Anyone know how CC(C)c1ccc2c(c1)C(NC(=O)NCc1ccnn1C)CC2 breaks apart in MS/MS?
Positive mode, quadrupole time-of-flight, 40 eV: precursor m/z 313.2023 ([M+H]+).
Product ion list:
<pre>
* MZ=83.0611|INT=120 <C4H7N2+>
* MZ=95.0610|INT=462 <C5H7N2+>
* MZ=110.0719|INT=21 <C5H8N3+>
* MZ=115.0548|INT=60 <C9H7+>
* MZ=117.0705|INT=999 <C9H9+>
* MZ=138.0667|INT=795 <C6H8N3O+>
* MZ=159.1173|INT=339 <C12H15+>
</pre>
CCS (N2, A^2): 184.5
